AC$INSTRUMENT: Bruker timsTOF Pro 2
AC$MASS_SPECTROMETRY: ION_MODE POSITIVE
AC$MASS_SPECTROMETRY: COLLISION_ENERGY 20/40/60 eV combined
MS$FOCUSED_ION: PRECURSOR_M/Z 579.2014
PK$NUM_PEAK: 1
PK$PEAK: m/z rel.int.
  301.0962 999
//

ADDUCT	[2M+Na]+
FORMULA	C14H15FN2O3
